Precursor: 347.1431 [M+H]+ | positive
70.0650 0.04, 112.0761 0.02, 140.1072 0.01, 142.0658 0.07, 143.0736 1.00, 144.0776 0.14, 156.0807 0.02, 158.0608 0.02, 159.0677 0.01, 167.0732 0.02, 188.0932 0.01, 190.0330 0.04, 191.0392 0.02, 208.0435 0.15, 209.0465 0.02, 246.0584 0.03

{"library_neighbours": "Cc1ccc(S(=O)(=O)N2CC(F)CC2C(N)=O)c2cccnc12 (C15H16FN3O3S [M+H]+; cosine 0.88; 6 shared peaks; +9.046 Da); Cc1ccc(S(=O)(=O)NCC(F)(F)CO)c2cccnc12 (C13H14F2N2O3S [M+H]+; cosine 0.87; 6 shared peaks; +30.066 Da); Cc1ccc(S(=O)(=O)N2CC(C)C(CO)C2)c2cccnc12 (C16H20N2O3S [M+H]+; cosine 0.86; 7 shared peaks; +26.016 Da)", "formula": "C18H22N2O3S", "fragments": "208.0435 C10H10NO2S+, 190.0330 C10H8NOS+, 143.0736 C10H9N+, 142.0658 C10H8N+, 70.0650 C4H8N+", "smiles": "Cc1ccc(S(=O)(=O)N(CC2CCOC2)C2CC2)c2cccnc12", "instrument": "Bruker timsTOF Pro 2", "collision_energy": "40 eV", "ccs": "176.9"}
